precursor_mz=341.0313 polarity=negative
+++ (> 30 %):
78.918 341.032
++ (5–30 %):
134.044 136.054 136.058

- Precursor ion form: [M-H]-
- State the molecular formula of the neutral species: C14H16BrFN2O2
- MS2 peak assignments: 136.058 C8H7FN-, 134.044 C8H5FN-, 78.918 Br-
- Can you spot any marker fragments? 78.918 = bromide
- Structure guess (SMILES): CN1CC(C(=O)NCCc2ccc(F)c(Br)c2)CC1=O
- Instrument: Bruker timsTOF Pro 2
- Which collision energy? 20/40/60 eV combined
- CCS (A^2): 174.0
